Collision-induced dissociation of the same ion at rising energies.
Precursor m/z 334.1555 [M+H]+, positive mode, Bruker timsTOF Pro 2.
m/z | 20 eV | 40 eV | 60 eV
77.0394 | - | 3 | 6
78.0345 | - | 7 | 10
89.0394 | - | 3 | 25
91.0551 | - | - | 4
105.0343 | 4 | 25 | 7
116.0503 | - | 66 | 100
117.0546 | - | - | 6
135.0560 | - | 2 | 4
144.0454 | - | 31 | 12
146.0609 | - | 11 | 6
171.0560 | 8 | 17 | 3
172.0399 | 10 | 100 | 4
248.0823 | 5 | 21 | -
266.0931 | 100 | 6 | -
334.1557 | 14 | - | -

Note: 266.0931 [C15H12N3O2+] is the top peak at low CE, replaced by 116.0503 [C8H6N+] once the energy is high.
Annotate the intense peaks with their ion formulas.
266.0931 C15H12N3O2+; 248.0823 C15H10N3O+; 172.0399 C10H6NO2+; 171.0560 C10H7N2O+; 146.0609 C9H8NO+; 144.0454 C9H6NO+; 116.0503 C8H6N+
Formula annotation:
C20H19N3O2
Tentative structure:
O=C(c1coc(-c2ccccc2)n1)N(c1ccccn1)C1CCCC1
